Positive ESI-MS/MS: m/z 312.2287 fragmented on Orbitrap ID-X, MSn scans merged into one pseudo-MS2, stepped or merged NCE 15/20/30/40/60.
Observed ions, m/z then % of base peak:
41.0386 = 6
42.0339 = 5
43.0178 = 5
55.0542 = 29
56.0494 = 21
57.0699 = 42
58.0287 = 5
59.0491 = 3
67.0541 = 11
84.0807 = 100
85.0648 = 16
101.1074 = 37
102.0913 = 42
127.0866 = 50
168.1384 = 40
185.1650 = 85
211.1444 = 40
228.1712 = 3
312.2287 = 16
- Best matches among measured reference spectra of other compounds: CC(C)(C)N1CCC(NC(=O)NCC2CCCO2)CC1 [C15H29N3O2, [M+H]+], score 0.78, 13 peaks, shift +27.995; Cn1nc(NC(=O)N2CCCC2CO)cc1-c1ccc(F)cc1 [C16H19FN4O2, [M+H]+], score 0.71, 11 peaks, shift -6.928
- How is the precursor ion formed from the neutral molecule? [M+H]+
- Deduce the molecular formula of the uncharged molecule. C16H29N3O3
- Determine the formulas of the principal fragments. 185.1650 C10H21N2O+; 127.0866 C6H11N2O+; 84.0807 C5H10N+
- Are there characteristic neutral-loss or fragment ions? 84.0807 = tetrahydropyridinium (piperidine type), 57.0699 = butyl cation
- What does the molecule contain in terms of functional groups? amide; urea; piperidine
- Any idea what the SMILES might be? CC(C)CC(=O)N1CCC(NC(=O)NC2CCOCC2)CC1
